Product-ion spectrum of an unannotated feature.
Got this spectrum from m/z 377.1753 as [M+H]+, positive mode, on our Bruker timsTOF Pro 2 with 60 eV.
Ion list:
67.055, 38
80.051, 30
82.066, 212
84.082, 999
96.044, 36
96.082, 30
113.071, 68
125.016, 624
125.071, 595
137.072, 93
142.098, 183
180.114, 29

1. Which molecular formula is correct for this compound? C19H25ClN4O2
2. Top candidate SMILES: O=C(Cc1cccc(Cl)c1)N1CCC2C(C1)NC(=O)N2C1CCNCC1
